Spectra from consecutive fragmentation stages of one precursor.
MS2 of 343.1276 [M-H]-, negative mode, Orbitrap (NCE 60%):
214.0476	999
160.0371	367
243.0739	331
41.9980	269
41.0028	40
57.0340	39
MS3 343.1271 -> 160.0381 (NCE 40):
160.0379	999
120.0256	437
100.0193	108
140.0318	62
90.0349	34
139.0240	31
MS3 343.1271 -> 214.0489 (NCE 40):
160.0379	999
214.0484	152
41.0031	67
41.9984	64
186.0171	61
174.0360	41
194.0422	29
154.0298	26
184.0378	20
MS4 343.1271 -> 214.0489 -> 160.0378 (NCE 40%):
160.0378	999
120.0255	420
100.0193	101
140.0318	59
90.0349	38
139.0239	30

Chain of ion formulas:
C16H18F3N2O3- -(C9H13NO3)-> C7H5F3N-
C16H18F3N2O3- -(C6H11NO2)-> C10H7F3NO- -(C3H2O)-> C7H5F3N-
1. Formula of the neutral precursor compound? C16H19F3N2O3
2. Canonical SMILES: CC(C)(C)OC(=O)N1CC(C(=O)Nc2cccc(C(F)(F)F)c2)C1
